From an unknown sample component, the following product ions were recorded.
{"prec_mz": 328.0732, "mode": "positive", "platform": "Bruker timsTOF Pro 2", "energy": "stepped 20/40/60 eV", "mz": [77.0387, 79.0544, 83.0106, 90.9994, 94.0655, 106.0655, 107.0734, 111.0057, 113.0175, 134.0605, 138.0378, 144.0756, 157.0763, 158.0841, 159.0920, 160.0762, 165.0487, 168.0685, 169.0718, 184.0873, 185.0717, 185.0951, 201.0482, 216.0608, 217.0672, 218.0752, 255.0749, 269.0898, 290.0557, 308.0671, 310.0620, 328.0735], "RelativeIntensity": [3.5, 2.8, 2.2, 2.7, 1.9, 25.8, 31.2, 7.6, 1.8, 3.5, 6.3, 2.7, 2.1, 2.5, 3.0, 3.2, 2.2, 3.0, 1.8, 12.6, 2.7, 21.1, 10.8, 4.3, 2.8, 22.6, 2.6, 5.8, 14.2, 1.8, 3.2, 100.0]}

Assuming [M+H]+, subtracting the adduct gives 328.0732 - 1.0073 = 327.0659 Da for the neutral.
Mass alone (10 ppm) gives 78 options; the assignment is C14H12F3N3OS, error +1.9 ppm, RDBE 9.
Main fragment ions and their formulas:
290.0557 C14H10F2N3S+, loss of FH3O
218.0752 C11H12N3S+, loss of C3HF3O
201.0482 C11H9N2S+, loss of C3H4F3NO
107.0734 C7H9N+, loss of C7H4F3N2OS
106.0655 C7H8N+, loss of C7H5F3N2OS
These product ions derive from O=C(CC(F)(F)F)Nc1ccc(Sc2ncccn2)cc1C, molecular formula C14H12F3N3OS.
